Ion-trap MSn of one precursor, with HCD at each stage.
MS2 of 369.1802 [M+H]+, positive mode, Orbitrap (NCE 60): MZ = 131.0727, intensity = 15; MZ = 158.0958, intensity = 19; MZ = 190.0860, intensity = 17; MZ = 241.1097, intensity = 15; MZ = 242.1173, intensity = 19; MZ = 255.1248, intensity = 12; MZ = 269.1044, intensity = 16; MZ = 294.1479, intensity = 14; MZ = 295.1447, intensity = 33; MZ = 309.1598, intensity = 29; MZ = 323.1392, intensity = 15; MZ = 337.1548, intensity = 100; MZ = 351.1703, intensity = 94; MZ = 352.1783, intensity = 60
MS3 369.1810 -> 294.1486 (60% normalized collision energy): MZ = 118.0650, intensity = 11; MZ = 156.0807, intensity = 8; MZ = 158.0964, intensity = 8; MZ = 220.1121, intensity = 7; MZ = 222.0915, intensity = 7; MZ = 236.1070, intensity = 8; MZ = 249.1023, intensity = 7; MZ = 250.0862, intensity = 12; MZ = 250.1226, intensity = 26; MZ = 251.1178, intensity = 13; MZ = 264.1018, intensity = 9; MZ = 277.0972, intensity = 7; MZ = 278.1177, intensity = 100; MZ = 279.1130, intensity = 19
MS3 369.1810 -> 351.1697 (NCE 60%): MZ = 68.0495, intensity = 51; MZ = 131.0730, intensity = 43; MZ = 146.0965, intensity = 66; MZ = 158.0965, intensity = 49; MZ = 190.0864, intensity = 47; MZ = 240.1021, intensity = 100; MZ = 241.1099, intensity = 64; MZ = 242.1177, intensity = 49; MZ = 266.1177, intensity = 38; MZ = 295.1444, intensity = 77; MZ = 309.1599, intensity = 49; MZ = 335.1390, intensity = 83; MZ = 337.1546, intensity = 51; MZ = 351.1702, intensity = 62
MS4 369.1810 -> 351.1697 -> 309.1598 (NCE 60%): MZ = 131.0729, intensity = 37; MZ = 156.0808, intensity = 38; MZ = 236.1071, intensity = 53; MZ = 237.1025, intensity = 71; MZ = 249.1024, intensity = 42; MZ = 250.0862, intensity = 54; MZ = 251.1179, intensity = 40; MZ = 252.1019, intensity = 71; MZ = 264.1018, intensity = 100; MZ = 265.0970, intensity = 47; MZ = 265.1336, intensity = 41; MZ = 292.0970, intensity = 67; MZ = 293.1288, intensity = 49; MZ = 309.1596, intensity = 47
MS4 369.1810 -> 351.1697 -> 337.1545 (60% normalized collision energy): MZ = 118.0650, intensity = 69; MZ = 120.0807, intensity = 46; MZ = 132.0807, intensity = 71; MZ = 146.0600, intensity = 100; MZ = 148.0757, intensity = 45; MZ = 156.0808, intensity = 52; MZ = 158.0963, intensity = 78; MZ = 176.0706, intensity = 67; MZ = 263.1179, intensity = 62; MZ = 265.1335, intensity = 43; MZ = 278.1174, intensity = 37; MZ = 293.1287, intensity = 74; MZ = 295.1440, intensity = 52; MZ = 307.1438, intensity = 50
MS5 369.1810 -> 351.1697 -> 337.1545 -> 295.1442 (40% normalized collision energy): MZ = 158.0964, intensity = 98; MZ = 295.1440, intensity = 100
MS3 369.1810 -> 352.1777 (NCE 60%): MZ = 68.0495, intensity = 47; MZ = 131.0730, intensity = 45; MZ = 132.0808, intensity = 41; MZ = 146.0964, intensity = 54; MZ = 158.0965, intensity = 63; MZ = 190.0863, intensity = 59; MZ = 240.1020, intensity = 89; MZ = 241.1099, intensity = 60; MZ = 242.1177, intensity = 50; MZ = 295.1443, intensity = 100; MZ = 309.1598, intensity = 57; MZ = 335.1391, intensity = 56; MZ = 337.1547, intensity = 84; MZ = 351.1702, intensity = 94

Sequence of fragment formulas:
C21H25N2O4+ -(C2H5NO2)-> C19H20NO2+
C21H25N2O4+ -(H2O)-> C21H23N2O3+ -(C2H2O)-> C19H21N2O2+
C21H25N2O4+ -(H2O)-> C21H23N2O3+ -(CH2)-> C20H21N2O3+ -(C2H2O)-> C18H19N2O2+
C21H25N2O4+ -(HO)-> C21H24N2O3+
{"formula": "C21H24N2O4", "class": "Hydroquinolines", "smiles": "COc1cc2c(cc1OC)N1C(=O)CC34C=CC[N+]5([O-])CCC2C(CC3)C145"}
